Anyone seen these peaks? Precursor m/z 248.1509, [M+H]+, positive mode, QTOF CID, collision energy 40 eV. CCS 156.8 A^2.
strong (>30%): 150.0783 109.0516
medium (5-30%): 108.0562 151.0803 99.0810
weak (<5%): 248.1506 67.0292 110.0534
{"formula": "C12H17N5O", "smiles": "Cc1cc(NC(C)C2CCCO2)n2ncnc2n1"}
